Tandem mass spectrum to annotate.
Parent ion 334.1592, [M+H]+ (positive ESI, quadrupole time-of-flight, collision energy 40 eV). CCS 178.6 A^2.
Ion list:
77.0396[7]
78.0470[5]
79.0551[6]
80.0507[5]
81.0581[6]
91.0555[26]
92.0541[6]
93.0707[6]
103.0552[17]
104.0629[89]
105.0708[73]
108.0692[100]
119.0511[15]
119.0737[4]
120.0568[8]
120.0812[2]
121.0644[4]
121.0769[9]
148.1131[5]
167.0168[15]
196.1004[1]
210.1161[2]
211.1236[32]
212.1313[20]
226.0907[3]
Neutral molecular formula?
C17H23N3O2S
What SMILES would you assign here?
Cc1ccnc(NCc2ccc(CS(=O)(=O)NC(C)C)cc2)c1
